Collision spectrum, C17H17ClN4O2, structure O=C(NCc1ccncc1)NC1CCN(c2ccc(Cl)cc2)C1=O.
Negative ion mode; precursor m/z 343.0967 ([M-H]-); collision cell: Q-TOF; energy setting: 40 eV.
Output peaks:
<peaks>
	78.035 (38)
	97.004 (100)
	105.045 (5)
	105.048 (20)
	107.062 (8)
	111.018 (8)
	126.010 (81)
	133.041 (17)
	161.070 (9)
	161.074 (11)
	166.046 (7)
	194.037 (8)
</peaks>
